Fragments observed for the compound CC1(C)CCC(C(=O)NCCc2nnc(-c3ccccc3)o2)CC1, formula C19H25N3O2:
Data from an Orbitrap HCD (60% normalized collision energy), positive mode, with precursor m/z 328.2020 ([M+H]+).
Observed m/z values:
strong (>30%): 69.0698 [C5H9+] 146.0238 161.0712 [C9H9N2O+]
medium (5-30%): 55.0542 [C4H7+] 95.0493 [C6H7O+] 104.0495 105.0335 107.0491 [C7H7O+] 111.1168 [C8H15+] 118.0652 [C8H8N+] 119.0605 [C7H7N2+] 130.0652 145.0762 [C9H9N2+] 173.0713 [C10H9N2O+] 189.0662 [C10H9N2O2+]
weak (<5%): 41.0386 [C3H5+]
